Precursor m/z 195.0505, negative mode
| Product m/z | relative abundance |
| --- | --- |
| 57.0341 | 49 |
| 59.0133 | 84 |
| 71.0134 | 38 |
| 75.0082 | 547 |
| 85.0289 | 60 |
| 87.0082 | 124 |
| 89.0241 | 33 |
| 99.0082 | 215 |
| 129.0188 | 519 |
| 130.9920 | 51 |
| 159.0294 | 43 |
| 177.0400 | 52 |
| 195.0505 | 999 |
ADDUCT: [M-H]-
NEUTRAL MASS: 196.0583
FORMULA: C6H12O7
FRAGMENTS: 129.0188 C5H5O4-, 99.0082 C4H3O3-, 75.0082 C2H3O3-
DIAGNOSTIC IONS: 59.0133 = acetate or sugar cross-ring ion
RDBE: 1
CLASS: Organooxygen compounds / Carbohydrates and carbohydrate conjugates
NP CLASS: Carbohydrates > Saccharides
NAME: gluconic acid
SMILES: O=C(O)C(O)C(O)C(O)C(O)CO
REPORTED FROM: Escherichia coli, Arabidopsis thaliana and 6 more
INSTRUMENT: Orbitrap ID-X
COLLISION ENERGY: NCE 20%
